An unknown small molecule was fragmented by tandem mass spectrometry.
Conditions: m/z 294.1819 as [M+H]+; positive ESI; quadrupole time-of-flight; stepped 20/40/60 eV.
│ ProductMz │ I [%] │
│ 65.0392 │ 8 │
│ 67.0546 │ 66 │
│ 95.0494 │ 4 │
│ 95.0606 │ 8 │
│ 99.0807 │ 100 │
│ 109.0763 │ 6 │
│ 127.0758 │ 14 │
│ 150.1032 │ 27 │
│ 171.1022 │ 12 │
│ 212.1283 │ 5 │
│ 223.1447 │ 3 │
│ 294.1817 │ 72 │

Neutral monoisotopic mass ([M+H]+): 294.1819 - 1.0073 = 293.1746 Da
10 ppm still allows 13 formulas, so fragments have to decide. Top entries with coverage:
C8H23N9OS 0.0 ppm, 78%
C15H23N3O3 +2.3 ppm, 97%
C13H28NO4P -3.3 ppm, 79%
C9H24N7O2P +5.8 ppm, 84%
C8H20FN9O2 +7.6 ppm, 79%
Best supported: C15H23N3O3, mass error +2.3 ppm, RDBE 6.
Product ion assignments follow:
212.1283 C11H18NO3+, loss of C4H6N2
171.1022 C9H15O3+, loss of C6H9N3
150.1032 C8H12N3+, loss of C7H12O3
127.0758 C7H11O2+, loss of C8H13N3O
109.0763 C6H9N2+, loss of C9H15NO3
99.0807 C6H11O+, loss of C9H13N3O2
95.0606 C5H7N2+, loss of C10H17NO3
67.0546 C5H7+, loss of C10H17N3O3
65.0392 C5H5+, loss of C10H19N3O3
Candidate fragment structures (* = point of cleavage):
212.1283 *C1CN(C(=O)C2(COC)CCC2)CCO1
127.0758 *C(=O)C1(COC)CCC1
109.0763 *CC(*)c1cnn(C)c1
99.0807 *C1(COC)CCC1
Answer: 4-[1-(methoxymethyl)cyclobutanecarbonyl]-2-(1-methyl-1H-pyrazol-4-yl)morpholine; C15H23N3O3; COCC1(C(=O)N2CCOC(c3cnn(C)c3)C2)CCC1
